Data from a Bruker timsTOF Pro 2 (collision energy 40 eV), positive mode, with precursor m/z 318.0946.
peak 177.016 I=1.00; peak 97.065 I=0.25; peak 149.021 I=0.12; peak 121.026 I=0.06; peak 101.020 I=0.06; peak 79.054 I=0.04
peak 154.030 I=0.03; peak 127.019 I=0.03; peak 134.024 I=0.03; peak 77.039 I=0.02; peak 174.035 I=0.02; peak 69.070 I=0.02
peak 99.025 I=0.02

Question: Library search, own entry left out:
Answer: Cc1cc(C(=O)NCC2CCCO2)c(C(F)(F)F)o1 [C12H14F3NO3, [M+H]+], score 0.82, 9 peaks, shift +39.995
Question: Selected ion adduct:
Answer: [M+H-NH3]+
Question: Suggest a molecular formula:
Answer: C14H17F3N2O4
Question: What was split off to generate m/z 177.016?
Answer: C7H11NO2
Question: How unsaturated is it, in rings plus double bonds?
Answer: 6
Question: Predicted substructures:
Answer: amide; furan; trifluoromethyl
Question: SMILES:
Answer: Cc1cc(C(=O)NCC2(C(N)=O)CCOCC2)c(C(F)(F)F)o1
